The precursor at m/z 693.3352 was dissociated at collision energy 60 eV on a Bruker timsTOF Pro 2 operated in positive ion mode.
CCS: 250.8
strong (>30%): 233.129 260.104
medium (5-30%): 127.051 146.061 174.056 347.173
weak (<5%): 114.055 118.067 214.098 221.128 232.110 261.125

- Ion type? [2M+H]+
- Monoisotopic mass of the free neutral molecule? 346.1641
- Identify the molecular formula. C17H22N4O4
- Functional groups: amide; imide; aniline nitrogen; urea; benzene ring; morpholine
- Write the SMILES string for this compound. Cc1ccc(C(=O)N2CCOCC2)cc1NCC(=O)N1CCNC1=O
